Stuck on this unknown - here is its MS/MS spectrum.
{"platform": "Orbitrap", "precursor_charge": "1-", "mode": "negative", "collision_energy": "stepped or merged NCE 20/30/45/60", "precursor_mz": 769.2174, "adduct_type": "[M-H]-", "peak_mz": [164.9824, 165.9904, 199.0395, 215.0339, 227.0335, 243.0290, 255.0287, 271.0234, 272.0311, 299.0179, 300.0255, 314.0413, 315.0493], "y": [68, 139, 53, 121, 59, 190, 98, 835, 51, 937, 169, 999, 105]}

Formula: C34H42O20
Smiles: COc1c(O)cc2oc(-c3ccc(O)cc3)c(OC3OC(COC4OC(C)C(O)C(O)C4O)C(O)C(O)C3OC3OC(C)C(O)C(O)C3O)c(=O)c2c1O
